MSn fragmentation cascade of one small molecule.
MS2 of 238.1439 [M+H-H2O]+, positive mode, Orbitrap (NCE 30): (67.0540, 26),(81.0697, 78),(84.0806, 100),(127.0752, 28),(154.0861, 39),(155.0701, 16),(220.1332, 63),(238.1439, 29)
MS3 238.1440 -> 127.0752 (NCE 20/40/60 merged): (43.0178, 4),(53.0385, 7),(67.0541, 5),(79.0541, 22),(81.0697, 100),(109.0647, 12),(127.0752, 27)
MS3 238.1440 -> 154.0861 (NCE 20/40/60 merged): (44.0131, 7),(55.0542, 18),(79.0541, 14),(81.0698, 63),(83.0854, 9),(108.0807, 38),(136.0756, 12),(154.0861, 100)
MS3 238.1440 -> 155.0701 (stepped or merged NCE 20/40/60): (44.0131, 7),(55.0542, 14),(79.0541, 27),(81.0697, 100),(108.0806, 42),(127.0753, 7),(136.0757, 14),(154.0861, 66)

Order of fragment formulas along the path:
C13H20NO3+ -(C6H9NO)-> C7H11O2+
C13H20NO3+ -(C5H8O)-> C8H12NO2+
C13H20NO3+ -(C5H9N)-> C8H11O3+
1. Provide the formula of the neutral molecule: C13H21NO4
2. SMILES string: O=C(O)C1CCCC(C(=O)NCC2(CO)CC2)C1
